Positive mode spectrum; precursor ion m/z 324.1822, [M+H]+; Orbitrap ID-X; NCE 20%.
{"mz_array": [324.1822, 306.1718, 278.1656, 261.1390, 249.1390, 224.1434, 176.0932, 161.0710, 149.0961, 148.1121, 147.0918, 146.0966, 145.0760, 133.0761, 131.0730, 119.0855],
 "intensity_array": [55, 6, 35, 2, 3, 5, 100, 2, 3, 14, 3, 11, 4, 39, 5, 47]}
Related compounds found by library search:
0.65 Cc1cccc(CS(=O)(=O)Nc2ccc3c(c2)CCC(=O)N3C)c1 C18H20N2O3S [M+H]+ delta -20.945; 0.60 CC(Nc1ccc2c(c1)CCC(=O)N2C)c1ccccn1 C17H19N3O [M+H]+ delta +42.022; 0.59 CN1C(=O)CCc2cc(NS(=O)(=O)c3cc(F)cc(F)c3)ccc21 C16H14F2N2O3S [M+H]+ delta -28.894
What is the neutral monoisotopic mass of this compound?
323.1746
Formulas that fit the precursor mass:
C18H21N5O (+1.0 ppm), C10H22F5N5O (+1.5 ppm), C10H25N7O3S (+3.0 ppm); 11 CHNOPSFCl formulas within 5 ppm
Anyone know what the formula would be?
C18H21N5O
Proposed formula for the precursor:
C18H22N5O+
Connectivity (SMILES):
Cc1ccc(-n2nnnc2NCC(O)c2cc(C)cc(C)c2)cc1
